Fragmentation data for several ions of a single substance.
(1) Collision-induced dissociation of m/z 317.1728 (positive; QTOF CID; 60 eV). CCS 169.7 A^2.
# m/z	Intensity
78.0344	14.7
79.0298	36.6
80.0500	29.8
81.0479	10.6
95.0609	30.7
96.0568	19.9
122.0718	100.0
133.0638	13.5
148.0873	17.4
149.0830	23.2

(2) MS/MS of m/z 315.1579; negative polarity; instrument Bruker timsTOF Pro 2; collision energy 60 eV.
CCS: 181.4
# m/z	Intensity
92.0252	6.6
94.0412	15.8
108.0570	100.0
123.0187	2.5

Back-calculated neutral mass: 316.1655 from 317.1728 as [M+H]+; 316.1652 from 315.1579 as [M-H]-.
- MolecularFormula: C15H20N6O2
- Annotate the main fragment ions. from the [M-H]- precursor, 108.0570 C5H6N3-; 94.0412 C4H4N3-; 92.0252 C4H2N3-
- Annotated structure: CCc1noc(C)c1NC(=O)N1CCN(c2ncccn2)CC1
